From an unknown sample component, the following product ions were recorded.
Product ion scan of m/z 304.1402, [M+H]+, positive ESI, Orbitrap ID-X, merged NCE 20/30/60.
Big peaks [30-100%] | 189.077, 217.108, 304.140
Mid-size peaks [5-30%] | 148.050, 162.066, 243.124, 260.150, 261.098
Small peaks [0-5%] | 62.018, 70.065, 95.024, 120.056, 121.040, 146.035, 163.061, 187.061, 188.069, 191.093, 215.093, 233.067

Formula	C14H17N5O3
Groups	carboxylic acid, secondary amine, pyridine, piperazine, pyrimidine
Smiles	CCn1cc(C(=O)O)c(=O)c2cnc(N3CCNCC3)nc21
Name	pipemidic acid
